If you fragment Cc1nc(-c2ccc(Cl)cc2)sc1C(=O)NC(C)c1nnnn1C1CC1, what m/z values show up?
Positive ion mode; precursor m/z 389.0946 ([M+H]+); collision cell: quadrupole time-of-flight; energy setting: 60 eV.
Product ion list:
S (> 30 %) at m/z 138.011, 154.973.
M (5–30 %) at m/z 70.995, 207.999, 210.015, 235.993.
Collision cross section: 200.1
